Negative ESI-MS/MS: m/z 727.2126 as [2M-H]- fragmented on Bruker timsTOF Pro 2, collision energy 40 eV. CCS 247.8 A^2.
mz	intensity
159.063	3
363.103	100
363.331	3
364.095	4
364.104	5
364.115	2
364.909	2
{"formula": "C17H20N2O5S", "groups": "carboxylic acid; methoxy; sulfonamide; benzene ring; pyridine; piperidine", "smiles": "COc1ccc(S(=O)(=O)N2CCCC(CC(=O)O)C2)c2ncccc12", "name": "2-{1-[(5-methoxyquinolin-8-yl)sulfonyl]piperidin-3-yl}acetic acid"}
